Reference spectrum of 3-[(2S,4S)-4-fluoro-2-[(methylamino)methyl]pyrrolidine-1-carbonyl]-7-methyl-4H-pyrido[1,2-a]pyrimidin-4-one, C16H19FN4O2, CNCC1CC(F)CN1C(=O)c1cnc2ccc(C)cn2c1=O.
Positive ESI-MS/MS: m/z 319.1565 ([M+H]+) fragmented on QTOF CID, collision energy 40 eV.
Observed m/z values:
DOMINANT, >30%:
92.050, 119.061, 161.071, 187.051, 189.066
INTERMEDIATE, 5-30%:
133.077, 143.098, 159.093, 211.088
MINOR, <5%:
102.072, 109.077, 170.062, 173.071, 183.093, 288.115
CCS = 178.6
